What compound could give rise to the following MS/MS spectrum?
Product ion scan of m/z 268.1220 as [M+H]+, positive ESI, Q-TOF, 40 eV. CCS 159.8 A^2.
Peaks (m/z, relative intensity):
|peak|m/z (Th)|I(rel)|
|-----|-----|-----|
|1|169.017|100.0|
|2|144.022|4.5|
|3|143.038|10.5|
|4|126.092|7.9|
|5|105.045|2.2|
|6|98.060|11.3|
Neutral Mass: 267.1138
Precursor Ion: C13H19ClN3O+
Fragments: 169.017 C7H6ClN2O+; 143.038 C6H8ClN2+; 126.092 C7H12NO+; 98.060 C5H8NO+
Formula: C13H18ClN3O
Rdbe: 6
Groups: urea, pyridine, aryl chloride
Smiles: C=C(C)CN(CC)C(=O)Nc1ccnc(C)c1Cl
